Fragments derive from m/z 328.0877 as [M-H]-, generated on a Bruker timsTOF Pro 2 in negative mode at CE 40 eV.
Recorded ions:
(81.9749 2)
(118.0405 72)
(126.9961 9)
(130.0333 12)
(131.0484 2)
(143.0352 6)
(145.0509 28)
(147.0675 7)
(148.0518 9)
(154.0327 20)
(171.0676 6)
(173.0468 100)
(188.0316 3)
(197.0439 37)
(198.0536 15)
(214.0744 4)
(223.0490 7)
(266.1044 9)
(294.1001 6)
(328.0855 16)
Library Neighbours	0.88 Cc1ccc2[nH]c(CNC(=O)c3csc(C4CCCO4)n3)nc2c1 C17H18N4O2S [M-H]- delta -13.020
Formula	C15H15N5O2S
Groups	amide; pyridine; imidazole; thiazole
Smiles	O=C(NCc1nc2ncccc2[nH]1)c1csc(C2CCCO2)n1
Name	N-({3H-imidazo[4,5-b]pyridin-2-yl}methyl)-2-(oxolan-2-yl)-1,3-thiazole-4-carboxamide
